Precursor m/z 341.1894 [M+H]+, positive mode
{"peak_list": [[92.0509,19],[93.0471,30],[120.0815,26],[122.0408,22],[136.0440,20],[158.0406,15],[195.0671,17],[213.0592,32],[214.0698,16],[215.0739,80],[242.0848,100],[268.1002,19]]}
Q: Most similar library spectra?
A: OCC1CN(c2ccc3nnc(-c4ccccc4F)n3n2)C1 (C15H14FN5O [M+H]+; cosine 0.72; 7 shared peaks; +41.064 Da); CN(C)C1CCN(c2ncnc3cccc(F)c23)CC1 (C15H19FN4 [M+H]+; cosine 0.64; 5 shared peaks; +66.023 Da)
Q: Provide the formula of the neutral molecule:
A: C18H21FN6
Q: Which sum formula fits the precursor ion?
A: C18H22FN6+
Q: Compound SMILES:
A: CN(C)C1CCCN(c2ccc3nnc(-c4ccccc4F)n3n2)C1
Q: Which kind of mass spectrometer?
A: Bruker timsTOF Pro 2
Q: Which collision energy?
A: 60 eV
Q: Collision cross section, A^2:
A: 175.5
